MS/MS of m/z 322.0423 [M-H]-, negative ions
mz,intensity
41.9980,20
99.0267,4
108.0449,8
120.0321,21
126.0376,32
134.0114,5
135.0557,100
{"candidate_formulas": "C14H14ClN3O2S (+0.2 ppm), C11H12ClF2N3O4 (+3.5 ppm), C9H14ClF4N3OS (+4.2 ppm), C10H12F6NO2P (-4.4 ppm); 44 CHNOPSFCl formulas within 5 ppm", "formula": "C14H14ClN3O2S", "smiles": "Cc1sc(NC(=O)Nc2ccc(Cl)cc2)c(C(N)=O)c1C", "instrument": "Orbitrap ID-X", "collision_energy": "60% (normalized)"}
